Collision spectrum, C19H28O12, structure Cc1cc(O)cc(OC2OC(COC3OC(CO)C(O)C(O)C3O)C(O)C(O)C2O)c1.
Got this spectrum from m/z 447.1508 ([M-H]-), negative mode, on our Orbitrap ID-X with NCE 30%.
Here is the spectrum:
intense (30-100%): [59.0133,71.0133,89.0238,101.0238,113.0238,119.0344,123.0445,125.0237,221.0659]
moderate (5-30%): [87.0081,97.0289,131.0343,143.0342,149.0448,161.0448,179.0554,245.0658,263.0764,323.0976,447.1506]
